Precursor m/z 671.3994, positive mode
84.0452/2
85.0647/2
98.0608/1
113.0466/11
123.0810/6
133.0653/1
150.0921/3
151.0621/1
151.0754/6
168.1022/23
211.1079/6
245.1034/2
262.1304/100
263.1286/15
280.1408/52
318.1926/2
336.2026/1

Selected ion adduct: [2M+H]+. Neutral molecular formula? C16H25N5O3. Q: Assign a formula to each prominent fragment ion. 280.1408 C12H18N5O3+, 262.1304 C12H16N5O2+, 211.1079 C10H15N2O3+, 168.1022 C9H14NO2+, 151.0754 C9H11O2+, 150.0921 C9H12NO+, 123.0810 C8H11O+, 113.0466 C3H5N4O+. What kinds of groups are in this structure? amide; lactam. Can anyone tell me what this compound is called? 1-tert-butyl-N-[6-oxo-2-(oxolan-2-yl)piperidin-3-yl]-1H-1,2,4-triazole-3-carboxamide. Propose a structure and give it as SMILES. CC(C)(C)n1cnc(C(=O)NC2CCC(=O)NC2C2CCCO2)n1. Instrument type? Bruker timsTOF Pro 2. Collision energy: 60 eV. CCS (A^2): 245.3.
